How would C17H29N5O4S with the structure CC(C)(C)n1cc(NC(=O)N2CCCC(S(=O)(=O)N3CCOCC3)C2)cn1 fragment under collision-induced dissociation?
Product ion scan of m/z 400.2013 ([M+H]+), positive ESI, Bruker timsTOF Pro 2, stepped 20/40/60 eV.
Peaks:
mass|Relative intensity|annotation
82.066|0.02|C5H8N+
84.081|0.77|C5H10N+
88.076|0.02|C4H10NO+
98.060|0.02|C5H8NO+
100.076|0.03|C5H10NO+
110.035|0.17|C4H4N3O+
110.060|0.10|C6H8NO+
112.076|0.04|C6H10NO+
114.055|0.11|
169.134|0.02|
193.109|0.38|C9H13N4O+
197.129|0.40|
257.071|0.62|
261.091|0.18|C10H17N2O4S+
313.133|0.04|C13H21N4O3S+
344.139|1.00|C13H22N5O4S+
400.202|0.79|C17H30N5O4S+
